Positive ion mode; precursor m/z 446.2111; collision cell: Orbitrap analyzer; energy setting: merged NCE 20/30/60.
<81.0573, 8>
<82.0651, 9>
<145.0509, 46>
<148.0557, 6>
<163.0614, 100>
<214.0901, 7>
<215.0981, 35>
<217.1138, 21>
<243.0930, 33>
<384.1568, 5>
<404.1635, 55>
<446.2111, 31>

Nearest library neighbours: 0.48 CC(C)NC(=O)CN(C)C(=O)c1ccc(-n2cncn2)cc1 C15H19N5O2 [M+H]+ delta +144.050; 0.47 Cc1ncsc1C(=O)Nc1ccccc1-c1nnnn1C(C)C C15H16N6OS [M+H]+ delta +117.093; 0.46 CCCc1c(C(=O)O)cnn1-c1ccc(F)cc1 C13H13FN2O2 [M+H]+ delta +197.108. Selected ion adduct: [M+H]+. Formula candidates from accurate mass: C17H37Cl2N5O2S (-1.5 ppm), C22H33ClFNO5 (+1.6 ppm), C24H24FN7O (+2.7 ppm), C24H32FN3S2 (+3.7 ppm); 70 CHNOPSFCl formulas within 5 ppm. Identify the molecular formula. C24H24FN7O. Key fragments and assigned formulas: 404.1635 C21H19FN7O+; 384.1568 C21H18N7O+; 243.0930 C14H12FN2O+; 217.1138 C13H14FN2+; 215.0981 C13H12FN2+; 214.0901 C13H11FN2+; 145.0509 C7H5N4+. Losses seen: C3H6 (propene) to 404.1635. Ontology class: Azoles / Imidazoles. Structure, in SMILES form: Cc1cc(F)c(C(=O)Nc2cccc(-c3nncn3C(C)C)n2)cc1-n1cnc(C2CC2)c1. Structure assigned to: Selonsertib.
